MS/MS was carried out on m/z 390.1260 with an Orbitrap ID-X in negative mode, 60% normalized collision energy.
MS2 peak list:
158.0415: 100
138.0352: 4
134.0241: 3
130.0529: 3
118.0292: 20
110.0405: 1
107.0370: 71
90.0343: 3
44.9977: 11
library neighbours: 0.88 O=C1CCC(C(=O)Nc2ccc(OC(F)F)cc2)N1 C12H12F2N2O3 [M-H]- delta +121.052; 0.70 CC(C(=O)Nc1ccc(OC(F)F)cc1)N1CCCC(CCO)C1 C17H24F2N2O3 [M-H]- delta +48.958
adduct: [M+HCOO]-
neutral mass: 345.1289
candidate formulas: C11H14F3N9O (+1.3 ppm), C15H21ClF5N (-1.4 ppm), C18H17F2N3O2 (-3.1 ppm), C11H22F2N3O5P (+3.7 ppm); 34 CHNOPSFCl formulas within 5 ppm
formula: C18H17F2N3O2
precursor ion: C19H18F2N3O4-
groups: urea; benzene ring; indole
smiles: c1cc(OC(F)F)ccc1NC(=O)Nc1cn(CC)c2ccccc12
